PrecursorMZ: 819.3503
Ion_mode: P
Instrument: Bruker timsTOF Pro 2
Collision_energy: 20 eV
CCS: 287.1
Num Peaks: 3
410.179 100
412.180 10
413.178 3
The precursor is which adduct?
[2M+H]+
Uncharged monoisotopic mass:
409.1712
Formula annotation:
C24H27NO3S
What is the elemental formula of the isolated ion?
C48H55N2O6S2+
